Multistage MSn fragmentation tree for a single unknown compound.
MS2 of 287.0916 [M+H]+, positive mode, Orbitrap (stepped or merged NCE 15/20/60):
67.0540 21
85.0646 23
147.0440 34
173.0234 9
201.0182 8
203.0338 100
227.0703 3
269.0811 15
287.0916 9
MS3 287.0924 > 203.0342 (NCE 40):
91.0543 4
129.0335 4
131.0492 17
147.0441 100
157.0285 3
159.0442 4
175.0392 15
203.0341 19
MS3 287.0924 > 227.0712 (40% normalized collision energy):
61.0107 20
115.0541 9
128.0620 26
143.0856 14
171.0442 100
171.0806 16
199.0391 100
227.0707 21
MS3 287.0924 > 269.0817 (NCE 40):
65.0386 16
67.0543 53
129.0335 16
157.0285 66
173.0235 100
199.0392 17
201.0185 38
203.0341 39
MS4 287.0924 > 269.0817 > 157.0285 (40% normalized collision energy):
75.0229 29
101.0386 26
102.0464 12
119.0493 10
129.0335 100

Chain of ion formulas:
C16H15O5+ -(C5H8O)-> C11H7O4+
C16H15O5+ -(C2H4O2)-> C14H11O3+
C16H15O5+ -(H2O)-> C16H13O4+ -(C6H8O2)-> C10H5O2+
1. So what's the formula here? C16H14O5
2. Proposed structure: CC1(C)OC1COc1c2occc2cc2ccc(=O)oc12
3. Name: Heraclenin
